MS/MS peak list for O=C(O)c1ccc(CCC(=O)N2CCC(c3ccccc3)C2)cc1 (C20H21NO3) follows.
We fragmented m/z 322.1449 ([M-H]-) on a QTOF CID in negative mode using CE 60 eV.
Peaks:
77.0401/16;91.0553/15;103.0558/97;115.0556/21;116.0501/36;117.0701/51;118.0663/100;131.0495/51;142.0657/13;147.0806/15;159.0688/14;174.0927/14
Collision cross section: 179.0
